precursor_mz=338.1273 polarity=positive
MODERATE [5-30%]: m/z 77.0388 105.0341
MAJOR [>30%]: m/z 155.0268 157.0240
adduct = [M+H]+
formula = C16H20ClN3O3
rdbe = 8
smiles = COc1ccc(CNC2COCC2Oc2cnn(C)c2)cc1Cl
instrument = Bruker timsTOF Pro 2
collision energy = stepped 20/40/60 eV
ccs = 178.9
